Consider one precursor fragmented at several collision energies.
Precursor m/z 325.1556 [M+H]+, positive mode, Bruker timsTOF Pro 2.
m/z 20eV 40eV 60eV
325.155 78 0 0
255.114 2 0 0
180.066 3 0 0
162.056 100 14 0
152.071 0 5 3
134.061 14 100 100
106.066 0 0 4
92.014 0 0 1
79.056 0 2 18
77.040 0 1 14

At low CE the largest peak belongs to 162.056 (C9H8NO2+); by high CE, 134.061 (C8H8NO+) is largest.
Formula: C19H20N2O3
Smiles: O=C(c1cc2c(cn1)OCCC2)N(c1ccccc1)C1CCOC1
